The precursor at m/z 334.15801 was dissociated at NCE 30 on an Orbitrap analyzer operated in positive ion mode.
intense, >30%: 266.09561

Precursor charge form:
[M+H]+
Formula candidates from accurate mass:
C17H23N3O2S (-1.1 ppm), C14H24FN3O3S (-4.5 ppm), C9H22ClF2N7O2 (+4.7 ppm); 24 CHNOPSFCl formulas within 5 ppm
Top-ranked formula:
C17H23N3O2S
Annotate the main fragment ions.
266.09561 C12H16N3O2S+
DBE:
8
Identify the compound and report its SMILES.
C1CCCC1Sc1c(CCC)cnc2c1c(=O)n(C)c(=O)n2C
